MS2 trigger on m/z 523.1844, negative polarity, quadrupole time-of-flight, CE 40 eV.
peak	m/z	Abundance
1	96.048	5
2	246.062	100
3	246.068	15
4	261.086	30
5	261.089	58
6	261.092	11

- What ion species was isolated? [2M-H]-
- Give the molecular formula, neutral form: C13H14N2O4
- Parent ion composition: C26H27N4O8-
- Fragment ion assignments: 261.089 C13H13N2O4-
- Contained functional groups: amide; phenol; methoxy; benzene ring
- Proposed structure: COc1ccc(O)c(NC(=O)c2oc(C)nc2C)c1
- Name: N-(2-hydroxy-5-methoxyphenyl)-2,4-dimethyl-1,3-oxazole-5-carboxamide
